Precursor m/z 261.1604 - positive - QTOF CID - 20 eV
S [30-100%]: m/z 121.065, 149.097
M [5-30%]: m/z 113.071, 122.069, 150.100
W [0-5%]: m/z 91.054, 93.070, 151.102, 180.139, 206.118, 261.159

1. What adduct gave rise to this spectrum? [M+H]+
2. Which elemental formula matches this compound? C15H20N2O2
3. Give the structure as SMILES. C#CCNC(=O)N(C)C(C)Cc1ccccc1OC
